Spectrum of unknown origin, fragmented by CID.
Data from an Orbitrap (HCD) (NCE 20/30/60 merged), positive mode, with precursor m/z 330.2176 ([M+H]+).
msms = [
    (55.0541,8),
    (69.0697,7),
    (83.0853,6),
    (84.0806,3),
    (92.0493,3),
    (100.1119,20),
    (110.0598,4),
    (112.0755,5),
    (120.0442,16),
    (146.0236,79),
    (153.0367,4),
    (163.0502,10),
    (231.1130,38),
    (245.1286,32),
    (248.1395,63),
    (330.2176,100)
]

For [M+H]+ the neutral molecule weighs 330.2176 - 1.0073 = 329.2103.
Against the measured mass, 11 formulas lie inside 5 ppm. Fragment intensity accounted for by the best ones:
C19H27N3O2 0.0 ppm, 99%
C9H25F2N9O2 +1.2 ppm, 60%
C12H27N9S -2.1 ppm, 64%
Flag: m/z 120.0442 has no C12H27N9S-derived formula; C19H27N3O2 gives C7H6NO+.
Of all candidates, C19H27N3O2 explains the product ions best (0.0 ppm, RDBE 8).
Peak-by-peak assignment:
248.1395 C13H18N3O2+, loss of C6H10
245.1286 C14H17N2O2+, loss of piperidine (C5H11N)
231.1130 C13H15N2O2+, loss of C6H13N
163.0502 C8H7N2O2+, loss of C11H21N
146.0236 C8H4NO2+, loss of C11H24N2
120.0442 C7H6NO+, loss of C12H22N2O
100.1119 C6H14N+, loss of C13H14N2O2
Formula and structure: C19H27N3O2; O=C(Nc1cccc(C(=O)N2CCCCC2)c1)NC1CCCCC1
